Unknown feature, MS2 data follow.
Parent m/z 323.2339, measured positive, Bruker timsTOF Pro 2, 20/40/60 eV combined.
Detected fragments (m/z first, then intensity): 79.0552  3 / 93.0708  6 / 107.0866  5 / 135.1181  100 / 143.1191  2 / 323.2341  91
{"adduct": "[M+H]+", "formula": "C18H30N2O3", "smiles": "O=C(N1CCN(CC(O)CO)CC1)C12CC3CC(CC(C3)C1)C2"}
